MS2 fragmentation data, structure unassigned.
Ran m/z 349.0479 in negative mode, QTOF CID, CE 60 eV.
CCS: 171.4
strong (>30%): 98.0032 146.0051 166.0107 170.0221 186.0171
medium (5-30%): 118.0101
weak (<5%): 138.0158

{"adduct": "[M-H]-", "neutral_mass": "350.0548", "precursor_ion": "C13H12F3N2O4S-", "fragments": "170.0221 C8H3F3N-; 98.0032 C7N-", "formula": "C13H13F3N2O4S", "rdbe": "7", "groups": "carboxylic acid; nitrile; sulfonamide; benzene ring; trifluoromethyl", "smiles": "O=C(O)CN(CCC)S(=O)(=O)c1ccc(C(F)(F)F)cc1C#N"}
